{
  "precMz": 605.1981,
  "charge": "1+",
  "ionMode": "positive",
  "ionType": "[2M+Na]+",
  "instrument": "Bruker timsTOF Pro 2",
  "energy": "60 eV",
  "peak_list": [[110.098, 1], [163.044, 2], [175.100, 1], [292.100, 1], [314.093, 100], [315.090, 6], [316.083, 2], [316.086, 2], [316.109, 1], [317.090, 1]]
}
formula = C14H17N3O2S
name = 3-cyclopropyl-5-[(3,4-dimethylbenzenesulfonyl)methyl]-1H-1,2,4-triazole
smiles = Cc1ccc(S(=O)(=O)Cc2nc(C3CC3)n[nH]2)cc1C
